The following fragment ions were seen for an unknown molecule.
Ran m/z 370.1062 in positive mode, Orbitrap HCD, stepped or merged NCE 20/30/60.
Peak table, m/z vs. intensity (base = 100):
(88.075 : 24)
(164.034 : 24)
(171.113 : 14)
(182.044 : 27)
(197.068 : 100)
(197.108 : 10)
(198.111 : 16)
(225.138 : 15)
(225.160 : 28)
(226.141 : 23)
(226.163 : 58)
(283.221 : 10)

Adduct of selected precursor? [M+H]+
Which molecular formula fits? C15H19N3O6S
Groups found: carboxylic acid, methoxy, aniline nitrogen, sulfonamide, benzene ring, pyrazole
Output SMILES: c1c(C(=O)O)cc(OC)c(OC)c1NS(=O)(=O)c1cnn(C(C)C)c1
